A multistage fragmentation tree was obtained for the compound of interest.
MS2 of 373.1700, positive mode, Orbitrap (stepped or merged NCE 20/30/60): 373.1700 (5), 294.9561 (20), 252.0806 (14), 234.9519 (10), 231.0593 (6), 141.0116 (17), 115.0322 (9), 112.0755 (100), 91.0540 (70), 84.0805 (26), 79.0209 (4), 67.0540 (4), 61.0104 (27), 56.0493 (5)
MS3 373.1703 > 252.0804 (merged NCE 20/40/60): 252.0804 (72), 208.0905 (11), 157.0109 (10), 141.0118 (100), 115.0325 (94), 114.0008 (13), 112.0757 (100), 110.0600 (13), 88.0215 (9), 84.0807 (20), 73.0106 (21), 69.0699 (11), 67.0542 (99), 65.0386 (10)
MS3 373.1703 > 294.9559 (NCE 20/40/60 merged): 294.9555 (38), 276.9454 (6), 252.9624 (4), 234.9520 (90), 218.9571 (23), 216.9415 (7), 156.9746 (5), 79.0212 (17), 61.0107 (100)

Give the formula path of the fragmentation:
C19H25N4O2S+ -(C8H11N)-> C11H14N3O2S+
1. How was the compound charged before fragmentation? [M+H]+
2. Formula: C19H24N4O2S
3. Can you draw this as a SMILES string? Cc1csc(NC(=O)C2CCN(C(=O)N(C)Cc3ccccc3)CC2)n1
4. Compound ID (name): H3B-120
